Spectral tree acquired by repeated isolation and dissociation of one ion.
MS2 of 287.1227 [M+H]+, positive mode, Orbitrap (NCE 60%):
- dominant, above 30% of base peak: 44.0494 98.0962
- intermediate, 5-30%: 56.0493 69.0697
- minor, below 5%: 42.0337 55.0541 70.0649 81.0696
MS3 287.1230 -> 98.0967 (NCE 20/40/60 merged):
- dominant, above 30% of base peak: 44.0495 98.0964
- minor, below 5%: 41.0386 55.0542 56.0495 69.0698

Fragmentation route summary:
C13H20FN2O2S+ -(C7H8FNO2S)-> C6H12N+
1. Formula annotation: C13H19FN2O2S
2. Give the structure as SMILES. CN(C1CCCNCC1)S(=O)(=O)c1cccc(F)c1
3. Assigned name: N-(azepan-4-yl)-3-fluoro-N-methylbenzene-1-sulfonamide
